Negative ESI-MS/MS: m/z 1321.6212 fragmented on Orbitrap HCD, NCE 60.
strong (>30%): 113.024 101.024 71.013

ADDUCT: [M+Cl]-
FORMULA: C60H102O29
FRAGMENTS: 113.024 C5H5O3-, 101.024 C4H5O3-, 71.013 C3H3O2-
RDBE: 10
NP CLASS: Terpenoids; Triterpenoids
SMILES: CC(CCC(OC1OC(COC2OC(CO)C(O)C(O)C2O)C(O)C(O)C1OC1OC(CO)C(O)C(O)C1O)C(C)(C)O)C1CCC2(C)C3CC=C4C(CCC(OC5OC(COC6OC(CO)C(O)C(O)C6O)C(O)C(O)C5O)C4(C)C)C3(C)C(O)CC12C
NAME: Mogroside V
MAIN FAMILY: Cucurbitaceae
